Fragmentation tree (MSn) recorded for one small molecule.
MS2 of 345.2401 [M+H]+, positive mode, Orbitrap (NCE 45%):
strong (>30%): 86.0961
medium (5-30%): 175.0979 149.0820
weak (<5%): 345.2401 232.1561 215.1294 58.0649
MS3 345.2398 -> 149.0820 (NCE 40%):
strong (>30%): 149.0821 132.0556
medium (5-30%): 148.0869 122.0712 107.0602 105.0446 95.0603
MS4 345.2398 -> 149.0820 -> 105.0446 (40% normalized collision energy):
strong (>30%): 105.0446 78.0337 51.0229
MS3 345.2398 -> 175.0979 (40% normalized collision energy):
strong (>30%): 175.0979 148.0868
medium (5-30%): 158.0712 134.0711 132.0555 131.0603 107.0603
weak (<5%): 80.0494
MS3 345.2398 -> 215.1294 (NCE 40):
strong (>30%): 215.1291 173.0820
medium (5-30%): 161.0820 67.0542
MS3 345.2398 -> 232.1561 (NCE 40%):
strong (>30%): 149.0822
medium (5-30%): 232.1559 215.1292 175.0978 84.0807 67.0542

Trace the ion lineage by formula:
C18H29N6O+ -(C11H20N2O)-> C7H9N4+ -(CH4N2)-> C6H5N2+
C18H29N6O+ -(C9H18N2O)-> C9H11N4+
C18H29N6O+ -(C6H14N2O)-> C12H15N4+
C18H29N6O+ -(C6H11NO)-> C12H18N5+
{"formula": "C18H28N6O", "smiles": "CCN(CC)CC(=O)NCC1CC(Nc2ncnc3cc(C)[nH]c23)C1"}
